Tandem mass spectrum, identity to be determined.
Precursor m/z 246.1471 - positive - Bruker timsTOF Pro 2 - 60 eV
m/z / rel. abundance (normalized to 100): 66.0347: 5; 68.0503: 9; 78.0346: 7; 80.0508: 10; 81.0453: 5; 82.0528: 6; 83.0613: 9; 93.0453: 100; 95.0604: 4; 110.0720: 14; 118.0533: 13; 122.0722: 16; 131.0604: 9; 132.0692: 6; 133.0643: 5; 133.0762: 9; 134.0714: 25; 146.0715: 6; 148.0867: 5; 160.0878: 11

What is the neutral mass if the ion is [M+H]+? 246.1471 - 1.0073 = 245.1398 Da.
Considering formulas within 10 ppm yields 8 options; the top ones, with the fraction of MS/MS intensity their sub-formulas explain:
C8H16FN7O -0.9 ppm, 80%
C11H15N7 +3.8 ppm, 100%
C15H19NO2 -7.2 ppm, 30%
C8H19N7S -10.0 ppm, 67%
In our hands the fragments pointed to C11H15N7: +3.8 ppm, RDBE 8.
Annotated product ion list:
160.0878 C9H10N3+, loss of C2H6N4
134.0714 C7H8N3+, loss of C4H8N4
122.0722 C6H8N3+, loss of C5H8N4
118.0533 C7H6N2+, loss of C4H10N5
110.0720 C5H8N3+, loss of C6H8N4
93.0453 C5H5N2+, loss of C6H11N5
68.0503 C4H6N+, loss of C7H10N6
Fragment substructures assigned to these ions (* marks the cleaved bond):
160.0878 *C1CN(c2ncc(C)cn2)CC1*
134.0714 *CN(C*)c1ncc(C)cn1
110.0720 *N(*)c1ncc(C)cn1
93.0453 *c1ncc(C)cn1
Spectrum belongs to (3R,4S)-1-(5-methylpyrimidin-2-yl)-4-(1H-1,2,3-triazol-1-yl)pyrrolidin-3-amine (C11H15N7); structure given as Cc1cnc(N2CC(N)C(n3ccnn3)C2)nc1.
